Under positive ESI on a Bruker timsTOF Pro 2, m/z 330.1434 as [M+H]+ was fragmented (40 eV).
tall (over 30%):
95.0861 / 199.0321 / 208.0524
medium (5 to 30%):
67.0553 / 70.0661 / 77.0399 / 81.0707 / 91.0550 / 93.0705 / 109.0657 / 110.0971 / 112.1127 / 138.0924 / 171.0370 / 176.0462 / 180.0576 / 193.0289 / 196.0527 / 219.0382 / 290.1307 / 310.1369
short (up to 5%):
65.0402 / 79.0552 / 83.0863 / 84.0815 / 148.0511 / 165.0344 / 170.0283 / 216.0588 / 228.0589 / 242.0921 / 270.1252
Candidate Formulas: C11H20N7O3P (-1.2 ppm), C14H23ClF3NO2 (-2.5 ppm), C15H18F3N3O2 (+3.1 ppm), C10H19ClF3N7 (+5.7 ppm), C15H24ClN3OS (+9.9 ppm); 48 CHNOPSFCl formulas within 10 ppm
Formula: C15H18F3N3O2
Precursor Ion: C15H19F3N3O2+
Fragments: 310.1369 C15H18F2N3O2+; 219.0382 C8H6F3N2O2+; 208.0524 C9H7FN3O2+; 199.0321 C8H5F2N2O2+; 176.0462 C8H6N3O2+; 112.1127 C7H14N+; 95.0861 C7H11+; 67.0553 C5H7+
Smiles: COc1ccc(NC(=O)N2CCC(C3CC3)C2)c(C(F)(F)F)n1
